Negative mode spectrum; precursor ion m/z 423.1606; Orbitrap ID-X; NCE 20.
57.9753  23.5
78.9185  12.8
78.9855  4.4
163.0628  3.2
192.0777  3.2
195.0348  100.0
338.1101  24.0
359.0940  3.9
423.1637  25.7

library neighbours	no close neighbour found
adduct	[M-H]-
formula	C21H24N6O2S
fragments	195.0348 C7H7N4OS-
smiles	O=C(NCCc1c[nH]c2ccccc12)C1CCCN1c1nnc(N2CCCC2=O)s1
name	N-[2-(1H-indol-3-yl)ethyl]-1-[5-(2-oxopyrrolidin-1-yl)-1,3,4-thiadiazol-2-yl]pyrrolidine-2-carboxamide
